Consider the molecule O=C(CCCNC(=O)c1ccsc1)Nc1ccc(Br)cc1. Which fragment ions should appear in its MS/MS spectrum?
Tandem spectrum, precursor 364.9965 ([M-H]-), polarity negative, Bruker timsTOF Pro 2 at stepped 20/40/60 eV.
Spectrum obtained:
{(78.9195 54%) [Br-]  (82.9967 12%) [C4H3S-]  (126.0018 4%) [C5H4NOS-]  (160.0405 2%)  (166.0330 5%) [C8H8NOS-]  (169.9613 100%) [C6H5BrN-]  (194.0283 42%) [C9H8NO2S-]  (364.9967 58%) [C15H14BrN2O2S-]}
